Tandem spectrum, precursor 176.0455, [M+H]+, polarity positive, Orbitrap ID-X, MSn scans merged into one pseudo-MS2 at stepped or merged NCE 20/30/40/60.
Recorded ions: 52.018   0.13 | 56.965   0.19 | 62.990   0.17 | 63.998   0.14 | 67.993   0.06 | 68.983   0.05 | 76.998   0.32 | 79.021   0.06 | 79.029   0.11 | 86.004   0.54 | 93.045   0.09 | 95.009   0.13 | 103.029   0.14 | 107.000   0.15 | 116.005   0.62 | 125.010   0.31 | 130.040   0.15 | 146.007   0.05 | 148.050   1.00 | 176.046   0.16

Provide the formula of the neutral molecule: C8H5N3O2. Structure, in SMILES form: O=C(O)c1ccc2nccnc2n1. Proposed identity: pyrido[2,3-b]pyrazine-6-carboxylic acid.
